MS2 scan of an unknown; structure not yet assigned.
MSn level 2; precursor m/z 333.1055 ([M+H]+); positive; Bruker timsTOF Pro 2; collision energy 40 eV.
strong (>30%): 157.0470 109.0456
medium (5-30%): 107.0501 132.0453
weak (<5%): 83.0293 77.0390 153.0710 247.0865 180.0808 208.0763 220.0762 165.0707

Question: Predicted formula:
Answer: C17H14F2N2O3
Question: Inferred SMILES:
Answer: O=C(Cc1noc2ccccc12)NCc1cccc(OC(F)F)c1
